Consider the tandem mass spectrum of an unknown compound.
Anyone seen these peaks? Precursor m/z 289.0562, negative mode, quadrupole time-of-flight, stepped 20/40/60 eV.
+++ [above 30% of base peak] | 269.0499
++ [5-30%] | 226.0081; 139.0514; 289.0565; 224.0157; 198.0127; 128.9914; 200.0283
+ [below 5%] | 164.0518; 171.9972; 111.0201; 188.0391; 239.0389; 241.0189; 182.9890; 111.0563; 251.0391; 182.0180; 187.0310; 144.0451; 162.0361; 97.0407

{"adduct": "[M-H]-", "formula": "C12H13ClF2N2O2", "smiles": "CC(NC(=O)c1ccc(F)c(Cl)c1)C(=O)NCCF"}
